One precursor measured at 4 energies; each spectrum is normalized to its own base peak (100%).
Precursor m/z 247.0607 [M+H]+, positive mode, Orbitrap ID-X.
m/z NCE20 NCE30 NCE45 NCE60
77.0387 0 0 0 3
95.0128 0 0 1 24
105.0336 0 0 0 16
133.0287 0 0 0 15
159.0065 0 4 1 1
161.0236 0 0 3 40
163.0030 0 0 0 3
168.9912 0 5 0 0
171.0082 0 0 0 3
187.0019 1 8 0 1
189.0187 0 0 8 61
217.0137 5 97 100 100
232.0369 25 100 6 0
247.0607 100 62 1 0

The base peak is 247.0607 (C13H11O5+) when the collision energy is low and 217.0137 (C11H5O5+) when it is high.
Main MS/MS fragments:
232.0369 C12H8O5+; 217.0137 C11H5O5+; 189.0187 C10H5O4+
Formula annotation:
C13H10O5
Based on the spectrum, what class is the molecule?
Phenylpropanoids and polyketides > Coumarins and derivatives > Furanocoumarins
Substance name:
Isopimpinellin
Inferred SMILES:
c1(OC)c2occc2c(OC)c2ccc(=O)oc12
